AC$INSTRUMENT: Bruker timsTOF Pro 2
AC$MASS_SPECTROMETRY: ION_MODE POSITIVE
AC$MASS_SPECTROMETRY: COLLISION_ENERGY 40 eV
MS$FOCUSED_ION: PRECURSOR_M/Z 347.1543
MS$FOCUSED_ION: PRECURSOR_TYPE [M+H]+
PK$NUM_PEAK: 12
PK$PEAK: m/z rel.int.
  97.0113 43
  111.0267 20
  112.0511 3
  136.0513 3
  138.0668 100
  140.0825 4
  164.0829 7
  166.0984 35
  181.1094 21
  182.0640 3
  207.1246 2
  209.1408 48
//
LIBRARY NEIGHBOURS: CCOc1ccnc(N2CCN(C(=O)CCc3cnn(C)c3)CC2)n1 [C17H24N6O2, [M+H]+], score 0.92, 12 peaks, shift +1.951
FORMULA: C17H22N4O2S
SMILES: N1(c2nccc(OCC)n2)CCN(C(=O)CCc2ccsc2)CC1
